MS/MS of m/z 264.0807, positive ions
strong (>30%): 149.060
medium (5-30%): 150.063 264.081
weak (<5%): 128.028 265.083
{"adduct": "[M+H]+", "candidate_formulas": "C12H10F5N (+0.3 ppm), C12H13N3O2S (+2.2 ppm), C9H17ClF3NS (+4.5 ppm), C5H16ClFN5O2P (+7.6 ppm); 29 CHNOPSFCl formulas within 10 ppm", "formula": "C12H13N3O2S", "smiles": "Cc1nsc(NCc2cccc3c2OCCO3)n1", "instrument": "Bruker timsTOF Pro 2", "collision_energy": "20 eV", "ccs": "154.3"}
